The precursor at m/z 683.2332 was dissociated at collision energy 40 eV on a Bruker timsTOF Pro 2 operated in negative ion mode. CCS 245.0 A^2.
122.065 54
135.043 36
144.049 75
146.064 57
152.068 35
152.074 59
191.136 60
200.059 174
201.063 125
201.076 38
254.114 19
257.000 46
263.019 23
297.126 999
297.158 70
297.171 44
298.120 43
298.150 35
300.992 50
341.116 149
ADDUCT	[2M-H]-
NEUTRAL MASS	342.1216
FORMULA	C18H18N2O5
FRAGMENTS	341.116 C18H17N2O5-, 297.126 C17H17N2O3-
RDBE	11
SMILES	C1CCCc2onc(C(=O)NC(C(=O)O)c3ccc4c(c3)CCO4)c21
